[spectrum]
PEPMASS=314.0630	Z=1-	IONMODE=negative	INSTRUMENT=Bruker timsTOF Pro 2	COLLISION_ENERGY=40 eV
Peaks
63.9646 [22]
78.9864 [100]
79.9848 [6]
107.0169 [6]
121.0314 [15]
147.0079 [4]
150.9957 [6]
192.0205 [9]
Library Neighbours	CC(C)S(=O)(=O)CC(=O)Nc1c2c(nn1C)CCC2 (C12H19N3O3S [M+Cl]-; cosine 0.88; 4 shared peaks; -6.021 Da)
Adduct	[M-H]-
Formula	C14H18ClNO3S
Fragments	192.0205 C10H7ClNO-; 121.0314 C4H9O2S-; 107.0169 C3H7O2S-; 78.9864 CH3O2S-
Smiles	CCCS(=O)(=O)CC(=O)NC1CC1c1cccc(Cl)c1
